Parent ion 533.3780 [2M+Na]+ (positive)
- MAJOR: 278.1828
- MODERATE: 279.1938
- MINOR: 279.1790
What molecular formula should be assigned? C13H25N3O2
MS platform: Bruker timsTOF Pro 2
Energy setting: 40 eV
Collision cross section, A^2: 241.0
